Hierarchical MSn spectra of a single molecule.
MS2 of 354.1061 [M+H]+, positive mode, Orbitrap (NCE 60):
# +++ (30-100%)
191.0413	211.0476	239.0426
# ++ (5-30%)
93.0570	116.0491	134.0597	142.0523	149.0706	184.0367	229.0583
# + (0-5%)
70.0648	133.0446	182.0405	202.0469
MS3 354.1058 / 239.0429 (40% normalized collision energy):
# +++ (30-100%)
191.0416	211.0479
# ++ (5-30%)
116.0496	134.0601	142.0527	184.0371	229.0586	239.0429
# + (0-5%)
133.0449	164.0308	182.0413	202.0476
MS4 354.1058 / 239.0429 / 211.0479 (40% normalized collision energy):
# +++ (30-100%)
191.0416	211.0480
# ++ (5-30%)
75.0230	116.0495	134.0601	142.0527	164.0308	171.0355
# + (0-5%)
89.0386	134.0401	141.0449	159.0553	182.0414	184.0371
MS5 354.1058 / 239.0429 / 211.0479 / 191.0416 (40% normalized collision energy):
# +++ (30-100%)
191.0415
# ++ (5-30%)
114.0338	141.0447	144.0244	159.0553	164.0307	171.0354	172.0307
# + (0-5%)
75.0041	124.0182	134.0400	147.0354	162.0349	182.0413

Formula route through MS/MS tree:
C16H15F3N3O3+, minus C5H9NO2 gives C11H6F3N2O+, minus CO gives C10H6F3N2+, minus FH gives C10H5F2N2+
Which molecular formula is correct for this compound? C16H14F3N3O3. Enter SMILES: O=C(O)C1CCN(C(=O)c2cccc(-n3ccc(C(F)(F)F)n3)c2)C1.
